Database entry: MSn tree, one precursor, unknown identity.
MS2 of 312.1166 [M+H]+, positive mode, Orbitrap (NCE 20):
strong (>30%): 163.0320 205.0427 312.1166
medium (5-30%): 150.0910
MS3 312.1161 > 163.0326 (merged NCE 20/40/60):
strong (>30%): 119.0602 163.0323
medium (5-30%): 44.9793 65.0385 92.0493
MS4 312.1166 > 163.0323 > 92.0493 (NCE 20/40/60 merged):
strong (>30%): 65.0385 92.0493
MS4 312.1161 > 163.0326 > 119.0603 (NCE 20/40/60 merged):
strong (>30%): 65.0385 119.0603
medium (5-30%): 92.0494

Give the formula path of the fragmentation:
C17H18N3OS+ -(C9H11NO)-> C8H7N2S+ -(C2HNS)-> C6H6N+
C17H18N3OS+ -(C9H11NO)-> C8H7N2S+ -(CS)-> C7H7N2+
Q: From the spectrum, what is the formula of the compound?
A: C17H17N3OS
Q: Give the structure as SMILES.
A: Cc1ccc(NC(=O)CSCc2nc3ccccc3[nH]2)cc1
